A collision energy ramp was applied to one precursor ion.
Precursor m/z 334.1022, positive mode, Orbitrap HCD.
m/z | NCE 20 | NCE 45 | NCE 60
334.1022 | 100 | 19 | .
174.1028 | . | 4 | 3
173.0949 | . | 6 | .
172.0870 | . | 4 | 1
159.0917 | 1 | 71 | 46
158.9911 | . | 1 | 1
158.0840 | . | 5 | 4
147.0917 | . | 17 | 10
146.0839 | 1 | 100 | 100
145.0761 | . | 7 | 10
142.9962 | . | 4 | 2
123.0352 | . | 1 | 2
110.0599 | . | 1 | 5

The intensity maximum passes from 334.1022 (C16H17FN3O2S+) at low energy to 146.0839 (C9H10N2+) at high energy.
Adduct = [M+H]+
Fragments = 159.0917 C10H11N2+, 147.0917 C9H11N2+, 146.0839 C9H10N2+
Formula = C16H16FN3O2S
Smiles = Cc1ccn2cc(CCNS(=O)(=O)c3ccc(F)cc3)nc2c1
